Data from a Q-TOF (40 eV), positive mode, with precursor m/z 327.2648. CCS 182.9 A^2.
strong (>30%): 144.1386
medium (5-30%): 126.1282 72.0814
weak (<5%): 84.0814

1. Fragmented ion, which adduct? [M+H]+
2. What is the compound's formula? C18H34N2O3
3. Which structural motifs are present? amide, alcohol, piperidine
4. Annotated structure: N1(C(=O)C(NC(=O)CC(C)C)C(C)C)CCC(CC)(CO)CC1
